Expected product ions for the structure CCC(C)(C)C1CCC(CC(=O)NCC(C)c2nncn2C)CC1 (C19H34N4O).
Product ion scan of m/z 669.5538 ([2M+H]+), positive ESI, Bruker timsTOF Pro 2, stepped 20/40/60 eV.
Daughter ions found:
335.2811 100 C19H35N4O+
141.1136 43 C6H13N4+
124.0873 2 C6H10N3+
CCS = 267.7
